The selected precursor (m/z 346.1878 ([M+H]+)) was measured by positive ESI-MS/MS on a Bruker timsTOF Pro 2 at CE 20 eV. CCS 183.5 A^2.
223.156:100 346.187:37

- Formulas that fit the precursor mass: C17H23N5O3 (+1.3 ppm), C15H25F2N5S (+1.9 ppm), C12H24ClN9O (+3.7 ppm), C10H28FN7OS2 (+7.1 ppm), C12H29F2N5S2 (-7.9 ppm); 37 CHNOPSFCl formulas within 10 ppm
- Formula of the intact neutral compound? C17H23N5O3
- Structure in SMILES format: c1(N2CCC(NC(=O)c3cnoc3CC)CC2)cc(C)nc(CO)n1
